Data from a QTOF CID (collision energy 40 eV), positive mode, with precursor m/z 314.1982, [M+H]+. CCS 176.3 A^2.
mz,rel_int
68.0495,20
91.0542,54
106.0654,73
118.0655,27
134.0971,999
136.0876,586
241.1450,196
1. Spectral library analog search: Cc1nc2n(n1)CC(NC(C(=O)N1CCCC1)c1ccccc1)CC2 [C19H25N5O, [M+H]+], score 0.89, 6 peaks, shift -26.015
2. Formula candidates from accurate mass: C17H23N5O (+2.1 ppm), C11H25F2N5O3 (-5.2 ppm), C14H29F2NO2S (+7.1 ppm), C11H28ClN5O3 (+9.1 ppm); 17 CHNOPSFCl formulas within 10 ppm
3. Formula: C17H23N5O
4. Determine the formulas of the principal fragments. 241.1450 C14H17N4+, 136.0876 C7H10N3+, 134.0971 C9H12N+, 106.0654 C7H8N+, 91.0542 C7H7+
5. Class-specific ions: 91.0542 = benzyl/tropylium
6. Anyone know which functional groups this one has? amide, secondary amine, benzene ring
7. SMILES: C1(NC(C(=O)N(C)C)c2ccccc2)CCc2nc(C)nn2C1
